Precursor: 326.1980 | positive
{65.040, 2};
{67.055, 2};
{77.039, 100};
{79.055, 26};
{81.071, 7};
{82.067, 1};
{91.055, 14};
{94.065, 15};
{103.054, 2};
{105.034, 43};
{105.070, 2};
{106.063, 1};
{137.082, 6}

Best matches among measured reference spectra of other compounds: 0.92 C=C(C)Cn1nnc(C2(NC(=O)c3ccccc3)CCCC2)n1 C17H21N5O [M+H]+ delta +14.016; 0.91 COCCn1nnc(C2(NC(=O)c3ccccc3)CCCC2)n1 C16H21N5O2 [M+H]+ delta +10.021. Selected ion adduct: [M+H-H2O]+. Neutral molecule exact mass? 343.2008. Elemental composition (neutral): C18H25N5O2. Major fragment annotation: 137.082 C6H9N4+, 105.034 C7H5O+, 94.065 C6H8N+, 79.055 C6H7+, 77.039 C6H5+. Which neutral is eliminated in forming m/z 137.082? C12H15NO. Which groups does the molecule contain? amide; alcohol; benzene ring. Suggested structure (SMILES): CC(C)(O)CCn1nnc(C2(NC(=O)c3ccccc3)CCCC2)n1. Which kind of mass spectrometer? Bruker timsTOF Pro 2. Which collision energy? 60 eV. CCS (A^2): 180.2.
